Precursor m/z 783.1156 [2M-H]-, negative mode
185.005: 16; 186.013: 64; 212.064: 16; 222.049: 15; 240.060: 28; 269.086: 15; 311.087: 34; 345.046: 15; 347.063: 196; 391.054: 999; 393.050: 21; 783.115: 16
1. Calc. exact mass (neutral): 392.0609
2. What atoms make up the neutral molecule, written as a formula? C15H18ClFN2O5S
3. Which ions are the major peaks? 186.013 C8H6ClFNO-
4. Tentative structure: CS(=O)(=O)N1CCC(N(CC(=O)O)C(=O)c2ccc(F)c(Cl)c2)CC1
5. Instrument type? Bruker timsTOF Pro 2
6. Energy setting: stepped 20/40/60 eV
7. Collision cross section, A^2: 267.7
